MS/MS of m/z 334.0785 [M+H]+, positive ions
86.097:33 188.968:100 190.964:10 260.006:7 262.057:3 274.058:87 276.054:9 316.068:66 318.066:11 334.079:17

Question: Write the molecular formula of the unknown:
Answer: C13H19NO5S2
Question: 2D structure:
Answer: CC(C)CN(CCC(=O)O)C(=O)c1ccc(S(C)(=O)=O)s1
Question: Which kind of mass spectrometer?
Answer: Bruker timsTOF Pro 2
Question: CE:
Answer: 20 eV
Question: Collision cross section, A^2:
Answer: 176.7
